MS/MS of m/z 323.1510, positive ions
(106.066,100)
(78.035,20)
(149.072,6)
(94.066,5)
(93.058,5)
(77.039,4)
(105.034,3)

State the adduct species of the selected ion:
[M+H]+
Formulas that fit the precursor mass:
C18H18N4O2 (+2.3 ppm), C17H22O6 (+6.5 ppm), C15H22N4O2S (-8.1 ppm); 39 CHNOPSFCl formulas within 10 ppm
From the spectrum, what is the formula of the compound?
C18H18N4O2
What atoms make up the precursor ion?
C18H19N4O2+
Give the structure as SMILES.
O=C(NCCc1ccccn1)NCc1cc(-c2ccccc2)on1
MS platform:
Bruker timsTOF Pro 2
Which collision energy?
60 eV
Collision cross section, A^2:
180.3
